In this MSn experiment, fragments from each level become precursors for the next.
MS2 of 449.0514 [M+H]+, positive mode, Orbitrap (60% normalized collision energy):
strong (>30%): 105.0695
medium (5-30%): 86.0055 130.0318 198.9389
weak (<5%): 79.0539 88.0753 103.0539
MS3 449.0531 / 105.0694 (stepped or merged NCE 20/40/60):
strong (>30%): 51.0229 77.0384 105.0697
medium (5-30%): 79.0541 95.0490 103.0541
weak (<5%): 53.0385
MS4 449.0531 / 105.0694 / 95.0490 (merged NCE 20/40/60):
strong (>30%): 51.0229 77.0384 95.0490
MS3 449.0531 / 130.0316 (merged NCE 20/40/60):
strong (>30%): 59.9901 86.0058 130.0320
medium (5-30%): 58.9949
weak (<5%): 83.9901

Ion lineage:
C20H22BrN2O3S+, minus C12H13BrN2O3S gives C8H9+
C20H22BrN2O3S+, minus C15H14BrNO2 gives C5H8NOS+
- Empirical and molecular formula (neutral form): C20H21BrN2O3S
- SMILES: O=C(NC(=S)N1CCOCC1)c1ccc(OCCc2ccccc2)c(Br)c1
